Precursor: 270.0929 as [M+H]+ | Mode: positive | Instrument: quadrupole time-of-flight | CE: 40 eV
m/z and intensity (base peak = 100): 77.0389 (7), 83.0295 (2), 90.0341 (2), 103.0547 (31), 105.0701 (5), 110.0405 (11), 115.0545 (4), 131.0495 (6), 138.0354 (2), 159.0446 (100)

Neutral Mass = 269.0852
Precursor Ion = C16H13FNO2+
Fragments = 159.0446 C10H7O2+, 110.0405 C6H5FN+, 103.0547 C8H7+
Diagnostic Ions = 77.0389 = phenyl
Formula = C16H12FNO2
Rdbe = 11
Groups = amide; benzene ring; furan; aryl fluoride
Smiles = c1ccc2oc(C(=O)Nc3ccccc3F)c(C)c2c1
Name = N-(2-fluorophenyl)-3-methyl-1-benzofuran-2-carboxamide
